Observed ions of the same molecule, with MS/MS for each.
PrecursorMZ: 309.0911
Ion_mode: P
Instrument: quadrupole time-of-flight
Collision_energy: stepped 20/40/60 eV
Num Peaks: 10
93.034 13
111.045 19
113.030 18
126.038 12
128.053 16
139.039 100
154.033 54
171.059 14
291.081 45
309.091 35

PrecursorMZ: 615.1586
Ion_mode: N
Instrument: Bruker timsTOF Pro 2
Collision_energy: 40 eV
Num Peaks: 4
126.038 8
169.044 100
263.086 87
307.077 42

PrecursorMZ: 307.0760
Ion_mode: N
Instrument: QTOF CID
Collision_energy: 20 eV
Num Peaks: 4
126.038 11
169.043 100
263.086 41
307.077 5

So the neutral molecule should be 308.0838 from 309.0911 as [M+H]+, 308.0829 from 615.1586 as [2M-H]-, 308.0833 from 307.0760 as [M-H]-.
- Suggest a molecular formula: C14H16N2O4S
- Peak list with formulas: from the [M+H]+ precursor, 291.081 C14H15N2O3S+; 154.033 C7H8NOS+; 139.039 C7H7O3+; 113.030 C5H7NS+; 111.045 C6H7O2+
- SMILES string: CCc1nc(C)c(C(=O)NCc2cc(C)c(C(=O)O)o2)s1
- What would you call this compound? 5-{[(2-ethyl-4-methyl-1,3-thiazol-5-yl)formamido]methyl}-3-methylfuran-2-carboxylic acid
